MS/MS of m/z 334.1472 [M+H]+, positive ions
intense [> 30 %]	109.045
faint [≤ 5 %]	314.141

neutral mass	333.1390
formula	C19H16FN5
fragments	109.045 C7H6F+
groups	benzene ring; pyrazole; pyrimidine; aryl fluoride
smiles	Cc1ccccc1-n1ncc2c(NCc3ccc(F)cc3)ncnc21
instrument	Orbitrap ID-X
collision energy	NCE 45
